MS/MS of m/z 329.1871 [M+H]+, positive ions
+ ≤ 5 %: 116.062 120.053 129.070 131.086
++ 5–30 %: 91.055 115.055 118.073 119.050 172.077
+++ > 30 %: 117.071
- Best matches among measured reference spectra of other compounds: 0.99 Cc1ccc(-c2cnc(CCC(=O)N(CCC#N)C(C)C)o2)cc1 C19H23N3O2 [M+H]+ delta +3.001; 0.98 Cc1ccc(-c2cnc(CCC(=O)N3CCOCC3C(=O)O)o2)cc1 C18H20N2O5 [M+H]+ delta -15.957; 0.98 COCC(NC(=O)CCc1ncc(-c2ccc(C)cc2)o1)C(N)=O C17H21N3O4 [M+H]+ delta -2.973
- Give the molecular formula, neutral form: C19H24N2O3
- Which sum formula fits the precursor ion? C19H25N2O3+
- Which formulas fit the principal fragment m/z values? 172.077 C11H10NO+; 91.055 C7H7+
- Elucidated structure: Cc1ccc(-c2cnc(CCC(=O)N3CC(C)OCC3C)o2)cc1
- Which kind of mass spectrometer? Bruker timsTOF Pro 2
- Energy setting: 60 eV
